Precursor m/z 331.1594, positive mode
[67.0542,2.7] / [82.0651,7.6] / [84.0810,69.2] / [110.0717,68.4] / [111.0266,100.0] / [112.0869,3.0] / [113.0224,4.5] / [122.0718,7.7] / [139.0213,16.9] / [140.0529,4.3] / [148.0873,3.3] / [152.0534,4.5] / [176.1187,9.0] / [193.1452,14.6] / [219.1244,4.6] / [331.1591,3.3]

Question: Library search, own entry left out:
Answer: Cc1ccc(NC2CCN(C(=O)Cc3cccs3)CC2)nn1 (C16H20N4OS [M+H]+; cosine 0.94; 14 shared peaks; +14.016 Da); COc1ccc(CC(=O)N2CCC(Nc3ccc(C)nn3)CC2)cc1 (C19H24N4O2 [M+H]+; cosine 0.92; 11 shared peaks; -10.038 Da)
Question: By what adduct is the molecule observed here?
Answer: [M+H]+
Question: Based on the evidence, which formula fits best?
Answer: C17H22N4OS
Question: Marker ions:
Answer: 84.0810 = tetrahydropyridinium (piperidine type)
Question: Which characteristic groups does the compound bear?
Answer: amide; piperidine; thiophene
Question: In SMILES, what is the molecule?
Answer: Cc1ccc(NC2CCN(C(=O)Cc3ccc(C)s3)CC2)nn1
Question: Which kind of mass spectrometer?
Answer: Bruker timsTOF Pro 2
Question: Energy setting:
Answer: 40 eV
Question: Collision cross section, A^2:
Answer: 170.6
